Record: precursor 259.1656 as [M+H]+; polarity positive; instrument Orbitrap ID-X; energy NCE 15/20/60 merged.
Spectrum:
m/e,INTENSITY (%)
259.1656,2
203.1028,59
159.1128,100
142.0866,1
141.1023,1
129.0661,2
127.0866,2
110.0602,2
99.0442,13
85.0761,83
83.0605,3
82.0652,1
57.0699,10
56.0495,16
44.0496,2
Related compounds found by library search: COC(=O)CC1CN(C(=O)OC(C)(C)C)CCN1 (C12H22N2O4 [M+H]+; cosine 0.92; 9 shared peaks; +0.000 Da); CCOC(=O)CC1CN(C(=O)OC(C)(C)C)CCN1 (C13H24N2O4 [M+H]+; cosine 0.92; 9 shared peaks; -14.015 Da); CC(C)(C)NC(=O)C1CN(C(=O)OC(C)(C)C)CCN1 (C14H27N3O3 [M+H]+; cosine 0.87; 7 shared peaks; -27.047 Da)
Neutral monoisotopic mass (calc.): 258.1580
Candidate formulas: C12H22N2O4 (+1.4 ppm), C13H18N6 (-3.8 ppm), C15H21F3 (-4.7 ppm)
Composition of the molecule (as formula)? C12H22N2O4
Which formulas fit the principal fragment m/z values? 203.1028 C8H15N2O4+; 159.1128 C7H15N2O2+; 99.0442 C5H7O2+; 85.0761 C4H9N2+; 57.0699 C4H9+; 56.0495 C3H6N+
Neutral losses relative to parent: C4H8 (butene) to 203.1028; C5H8O2 (a Boc group, as isobutene + CO2) to 159.1128
What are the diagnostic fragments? 57.0699 = butyl cation
How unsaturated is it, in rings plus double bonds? 3
Candidate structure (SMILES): COC(=O)CC1CNCCN1C(=O)OC(C)(C)C
